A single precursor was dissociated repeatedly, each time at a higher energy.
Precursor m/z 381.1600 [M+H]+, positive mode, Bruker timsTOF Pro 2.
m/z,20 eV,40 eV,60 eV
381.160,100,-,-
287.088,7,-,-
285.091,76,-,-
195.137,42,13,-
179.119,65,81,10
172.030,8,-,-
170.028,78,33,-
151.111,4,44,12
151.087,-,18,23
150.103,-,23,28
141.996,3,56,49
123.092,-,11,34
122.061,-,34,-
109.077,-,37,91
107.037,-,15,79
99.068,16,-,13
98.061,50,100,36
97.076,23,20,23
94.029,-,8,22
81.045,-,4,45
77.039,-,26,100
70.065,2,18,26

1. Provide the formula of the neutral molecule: C17H24N4O4S
2. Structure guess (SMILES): CCOc1ccc(S(=O)(=O)NC2CCCOC2c2cnn(CC)c2)cn1
